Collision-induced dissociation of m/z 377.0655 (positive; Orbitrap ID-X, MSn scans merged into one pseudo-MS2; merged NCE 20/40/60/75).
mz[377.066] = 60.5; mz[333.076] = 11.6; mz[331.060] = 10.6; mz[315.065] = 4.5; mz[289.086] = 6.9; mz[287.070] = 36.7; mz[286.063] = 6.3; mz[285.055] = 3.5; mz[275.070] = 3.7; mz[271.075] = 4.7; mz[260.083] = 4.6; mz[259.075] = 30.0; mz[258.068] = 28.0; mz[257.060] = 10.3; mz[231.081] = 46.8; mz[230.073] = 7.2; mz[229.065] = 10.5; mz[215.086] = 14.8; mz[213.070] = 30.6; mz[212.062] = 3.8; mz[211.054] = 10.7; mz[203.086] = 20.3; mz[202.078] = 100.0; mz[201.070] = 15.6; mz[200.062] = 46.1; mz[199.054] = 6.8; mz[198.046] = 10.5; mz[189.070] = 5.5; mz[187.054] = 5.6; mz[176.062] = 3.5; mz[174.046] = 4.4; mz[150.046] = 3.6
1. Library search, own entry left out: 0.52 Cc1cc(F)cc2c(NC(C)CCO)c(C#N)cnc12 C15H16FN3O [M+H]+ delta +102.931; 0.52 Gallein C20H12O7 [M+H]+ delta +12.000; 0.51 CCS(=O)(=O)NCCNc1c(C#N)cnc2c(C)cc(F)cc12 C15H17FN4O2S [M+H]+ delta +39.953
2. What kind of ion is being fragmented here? [M+H]+
3. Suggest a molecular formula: C21H12O7
4. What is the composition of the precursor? C21H13O7+
5. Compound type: Organoheterocyclic compounds > Benzopyrans > 1-benzopyrans
6. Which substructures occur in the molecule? carboxylic acid; lactone; phenol; benzene ring
7. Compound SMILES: O=C(O)c1ccc2c(c1)C1(OC2=O)c2ccc(O)cc2Oc2cc(O)ccc21
8. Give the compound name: 6-Carboxyfluorescein
